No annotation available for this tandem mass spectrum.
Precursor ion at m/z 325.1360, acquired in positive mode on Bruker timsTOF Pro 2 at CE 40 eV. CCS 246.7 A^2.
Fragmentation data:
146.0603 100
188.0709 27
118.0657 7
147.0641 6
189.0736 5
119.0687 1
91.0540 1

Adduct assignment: [M+H]+. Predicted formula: C16H18F2N2O3. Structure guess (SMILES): CC(=O)N1CCc2cc(C(=O)N3CC(F)(F)CC3CO)ccc21.
